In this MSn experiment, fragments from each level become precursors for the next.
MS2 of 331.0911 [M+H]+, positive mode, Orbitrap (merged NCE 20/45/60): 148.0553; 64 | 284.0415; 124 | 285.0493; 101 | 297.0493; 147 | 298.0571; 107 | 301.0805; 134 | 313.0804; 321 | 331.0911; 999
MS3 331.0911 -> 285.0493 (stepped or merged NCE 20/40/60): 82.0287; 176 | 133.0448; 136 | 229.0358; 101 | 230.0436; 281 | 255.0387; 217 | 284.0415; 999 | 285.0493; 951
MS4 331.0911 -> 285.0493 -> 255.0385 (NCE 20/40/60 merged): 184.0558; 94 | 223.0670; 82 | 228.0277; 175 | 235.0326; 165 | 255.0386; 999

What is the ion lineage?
C17H16FN2O2S+ -(C2H6O)-> C15H10FN2OS+ -(CH2O)-> C14H8FN2S+
FORMULA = C17H15FN2O2S
SMILES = O=c1[nH]c(C2CCOCC2)nc2cc(-c3ccc(F)cc3)sc12
